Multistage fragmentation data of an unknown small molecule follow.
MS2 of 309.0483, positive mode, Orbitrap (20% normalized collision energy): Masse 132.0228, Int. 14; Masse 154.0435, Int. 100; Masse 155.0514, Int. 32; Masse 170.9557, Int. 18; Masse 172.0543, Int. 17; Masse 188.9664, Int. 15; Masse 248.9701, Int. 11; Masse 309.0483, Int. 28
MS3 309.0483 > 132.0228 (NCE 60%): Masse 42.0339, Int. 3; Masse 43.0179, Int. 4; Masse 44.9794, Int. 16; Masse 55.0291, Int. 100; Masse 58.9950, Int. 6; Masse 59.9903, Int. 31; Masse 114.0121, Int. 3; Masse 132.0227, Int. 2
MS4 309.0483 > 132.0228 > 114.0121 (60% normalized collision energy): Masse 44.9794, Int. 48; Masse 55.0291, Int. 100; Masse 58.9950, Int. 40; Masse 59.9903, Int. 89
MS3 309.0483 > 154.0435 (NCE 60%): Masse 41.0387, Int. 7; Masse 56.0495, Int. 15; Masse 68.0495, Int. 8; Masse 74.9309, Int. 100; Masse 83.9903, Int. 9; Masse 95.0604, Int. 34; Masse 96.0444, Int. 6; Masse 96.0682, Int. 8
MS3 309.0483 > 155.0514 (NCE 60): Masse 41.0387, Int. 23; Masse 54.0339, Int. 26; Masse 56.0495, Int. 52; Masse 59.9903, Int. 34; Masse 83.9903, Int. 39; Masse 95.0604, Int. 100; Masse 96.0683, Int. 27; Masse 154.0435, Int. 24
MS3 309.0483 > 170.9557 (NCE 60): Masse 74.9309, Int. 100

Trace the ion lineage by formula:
C12H13N4O2S2+ -(C6H5NO2S)-> C6H8N3S+
C12H13N4O2S2+ -(C6H4NO2S)-> C6H9N3S+
Adduct	[M+H]+
Formula	C12H12N4O2S2
Smiles	C=CCn1c(CSc2ccccc2[N+](=O)[O-])n[nH]c1=S
